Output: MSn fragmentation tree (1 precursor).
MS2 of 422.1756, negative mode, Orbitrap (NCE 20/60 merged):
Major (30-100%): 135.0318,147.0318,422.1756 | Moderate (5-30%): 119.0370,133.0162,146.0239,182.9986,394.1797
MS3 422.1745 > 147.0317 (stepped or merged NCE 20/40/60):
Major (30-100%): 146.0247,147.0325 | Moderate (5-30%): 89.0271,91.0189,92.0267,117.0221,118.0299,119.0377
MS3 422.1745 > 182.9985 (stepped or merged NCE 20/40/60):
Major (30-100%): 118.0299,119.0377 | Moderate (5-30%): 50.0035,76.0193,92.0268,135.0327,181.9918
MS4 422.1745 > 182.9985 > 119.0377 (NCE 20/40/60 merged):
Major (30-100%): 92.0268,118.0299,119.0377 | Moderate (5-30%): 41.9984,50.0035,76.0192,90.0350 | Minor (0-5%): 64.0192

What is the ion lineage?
C20H28N3O5S- -(C12H23N2O3S)-> C8H5NO2-
C20H28N3O5S- -(C13H23N2O2)-> C7H5NO3S- -(O2S)-> C7H5NO-
adduct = [M-H]-
formula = C20H29N3O5S
smiles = CCCN(CCC)C(=O)C1CCN(S(=O)(=O)c2ccc3c(c2)NC(=O)CO3)CC1
